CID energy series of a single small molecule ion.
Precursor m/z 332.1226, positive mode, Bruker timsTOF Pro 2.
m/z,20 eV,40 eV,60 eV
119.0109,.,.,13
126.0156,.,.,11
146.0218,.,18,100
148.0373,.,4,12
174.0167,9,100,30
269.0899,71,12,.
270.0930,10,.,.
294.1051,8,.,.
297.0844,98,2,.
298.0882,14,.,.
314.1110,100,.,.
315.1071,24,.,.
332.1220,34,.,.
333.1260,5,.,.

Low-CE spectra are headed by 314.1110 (C14H15F3N3O2+); high-CE spectra are headed by 146.0218 (C6H3F3N+).
1. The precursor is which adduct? [M+H]+
2. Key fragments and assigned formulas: 314.1110 C14H15F3N3O2+; 297.0844 C14H12F3N2O2+; 269.0899 C13H12F3N2O+; 174.0167 C7H3F3NO+; 148.0373 C6H5F3N+; 146.0218 C6H3F3N+
3. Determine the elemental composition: C14H16F3N3O3
4. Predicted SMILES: NC(=O)CC1(O)CCCN(C(=O)c2ccncc2C(F)(F)F)C1
